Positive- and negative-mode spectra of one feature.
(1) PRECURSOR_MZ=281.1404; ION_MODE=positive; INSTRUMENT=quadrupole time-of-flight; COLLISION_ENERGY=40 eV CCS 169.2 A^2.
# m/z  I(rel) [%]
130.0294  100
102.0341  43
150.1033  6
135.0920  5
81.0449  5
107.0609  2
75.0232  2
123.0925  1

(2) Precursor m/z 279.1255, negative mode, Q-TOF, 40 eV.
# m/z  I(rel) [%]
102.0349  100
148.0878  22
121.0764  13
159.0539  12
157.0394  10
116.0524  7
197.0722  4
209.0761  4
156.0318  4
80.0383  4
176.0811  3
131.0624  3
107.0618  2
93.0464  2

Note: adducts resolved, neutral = 280.1331 from 281.1404 as [M+H]+, 280.1328 from 279.1255 as [M-H]-.
Neutral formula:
C16H16N4O
List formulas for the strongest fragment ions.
from the [M-H]- precursor, 157.0394 C9H5N2O-, 148.0878 C8H10N3-, 121.0764 C7H9N2-, 116.0524 C8H6N-, 102.0349 C7H4N-
Which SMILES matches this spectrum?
c1cc(C#N)cc(C(=O)N2CCCC(c3ccn[nH]3)C2)c1
Q: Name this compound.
3-[3-(1H-pyrazol-5-yl)piperidine-1-carbonyl]benzonitrile
